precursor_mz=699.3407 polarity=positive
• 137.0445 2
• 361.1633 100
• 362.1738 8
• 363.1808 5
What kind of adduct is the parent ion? [2M+Na]+. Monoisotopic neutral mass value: 338.1743. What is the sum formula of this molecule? C19H22N4O2. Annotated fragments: 361.1633 C19H22N4NaO2+. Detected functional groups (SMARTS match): lactam; methoxy; nitrile; benzene ring; pyrazole. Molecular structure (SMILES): COc1cc(C#N)ccc1Cn1nc(C)c(C2CCCC(=O)N2)c1C. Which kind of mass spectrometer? Bruker timsTOF Pro 2. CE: 20/40/60 eV combined. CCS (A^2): 263.1.
